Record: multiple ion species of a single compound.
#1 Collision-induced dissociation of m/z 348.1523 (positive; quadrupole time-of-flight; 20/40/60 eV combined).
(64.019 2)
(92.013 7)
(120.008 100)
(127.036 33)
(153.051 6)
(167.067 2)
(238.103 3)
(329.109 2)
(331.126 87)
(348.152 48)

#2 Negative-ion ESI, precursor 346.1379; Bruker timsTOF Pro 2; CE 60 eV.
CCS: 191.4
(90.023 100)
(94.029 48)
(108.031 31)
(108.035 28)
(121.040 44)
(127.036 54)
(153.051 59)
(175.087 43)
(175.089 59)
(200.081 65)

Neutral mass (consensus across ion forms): 347.1450 from 348.1523 as [M+H]+; 347.1452 from 346.1379 as [M-H]-
- Formula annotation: C18H19F2N3O2
- Assign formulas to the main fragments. from the [M+H]+ precursor, 331.126 C18H17F2N2O2+; 153.051 C9H7F2+; 127.036 C7H5F2+; 120.008 C6H2NO2+; 92.013 C5H2NO+
- Translate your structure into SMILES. c1(C(N)=O)cc(C(=O)N2CCC(Cc3ccc(F)c(F)c3)CC2)c[nH]1
